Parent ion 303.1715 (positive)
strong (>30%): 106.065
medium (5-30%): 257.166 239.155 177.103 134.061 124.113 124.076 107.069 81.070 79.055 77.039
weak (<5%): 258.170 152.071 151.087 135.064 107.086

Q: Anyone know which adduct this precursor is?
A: [M+H]+
Q: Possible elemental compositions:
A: C17H22N2O3 (+3.9 ppm), C12H20F2N6O (-8.1 ppm), C17H25ClF2 (+9.7 ppm); 23 CHNOPSFCl formulas within 10 ppm
Q: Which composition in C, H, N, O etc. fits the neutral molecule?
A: C17H22N2O3
Q: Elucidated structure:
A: CCc1ccnc(C(=O)N2C(C(=O)O)CC3CCCCC32)c1
Q: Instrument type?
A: Bruker timsTOF Pro 2
Q: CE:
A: 40 eV
Q: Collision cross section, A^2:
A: 170.0
